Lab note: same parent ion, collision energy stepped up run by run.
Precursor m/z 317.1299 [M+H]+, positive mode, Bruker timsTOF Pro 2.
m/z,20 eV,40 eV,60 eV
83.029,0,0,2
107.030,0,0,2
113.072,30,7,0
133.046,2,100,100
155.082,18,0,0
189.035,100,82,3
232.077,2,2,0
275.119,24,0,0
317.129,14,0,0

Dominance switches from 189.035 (C11H6FO2+) to 133.046 (C9H6F+) across the collision energy range.
- From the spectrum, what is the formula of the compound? C17H17FN2O3
- Compound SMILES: CC(=O)N1CCN(C(=O)c2ccc(-c3ccc(F)cc3)o2)CC1
- Can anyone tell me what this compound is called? 1-{4-[5-(4-fluorophenyl)furan-2-carbonyl]piperazin-1-yl}ethan-1-one
